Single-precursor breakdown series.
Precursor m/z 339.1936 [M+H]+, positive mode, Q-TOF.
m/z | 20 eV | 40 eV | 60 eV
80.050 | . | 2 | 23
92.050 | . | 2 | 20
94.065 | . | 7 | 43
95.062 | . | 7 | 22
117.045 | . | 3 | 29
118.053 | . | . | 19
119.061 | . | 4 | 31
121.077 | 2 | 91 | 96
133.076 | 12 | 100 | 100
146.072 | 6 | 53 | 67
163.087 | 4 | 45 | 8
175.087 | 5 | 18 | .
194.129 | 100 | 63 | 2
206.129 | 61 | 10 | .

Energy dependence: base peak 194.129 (C10H16N3O+) at low CE -> 133.076 (C8H9N2+) at high CE.
{"fragments": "206.129 C11H16N3O+; 194.129 C10H16N3O+; 175.087 C10H11N2O+; 163.087 C9H11N2O+; 146.072 C8H8N3+; 133.076 C8H9N2+; 121.077 C7H9N2+; 119.061 C7H7N2+", "formula": "C18H22N6O", "smiles": "Cc1ccnc(NCC2CCC(=O)N(C)C2c2cnn(C)c2)c1C#N"}
